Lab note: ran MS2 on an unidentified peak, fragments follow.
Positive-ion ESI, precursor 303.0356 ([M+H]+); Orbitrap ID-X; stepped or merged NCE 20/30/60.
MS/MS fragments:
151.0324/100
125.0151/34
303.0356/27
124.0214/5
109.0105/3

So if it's [M+H]+, the molecule itself is 303.0356 - 1.0073 = 302.0283 Da.
Taking C15H11ClN2OS from the 32 candidates at 5 ppm (+0.9 ppm error, RDBE 11).
Sub-formulas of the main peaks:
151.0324 C7H7N2S+, loss of C8H5ClO
125.0151 C7H6Cl+, loss of C8H6N2OS; chlorobenzyl
Result: N-(1,3-benzothiazol-2-yl)-2-(2-chlorophenyl)acetamide | C15H11ClN2OS | O=C(Cc1ccccc1Cl)Nc1nc2ccccc2s1
